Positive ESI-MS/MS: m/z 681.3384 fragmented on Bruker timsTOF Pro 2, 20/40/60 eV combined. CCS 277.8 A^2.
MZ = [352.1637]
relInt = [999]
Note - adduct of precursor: [2M+Na]+. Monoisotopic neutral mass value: 329.1739. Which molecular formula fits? C18H23N3O3. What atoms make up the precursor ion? C36H46N6NaO6+. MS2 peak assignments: 352.1637 C18H23N3NaO3+. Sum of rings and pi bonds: 9.
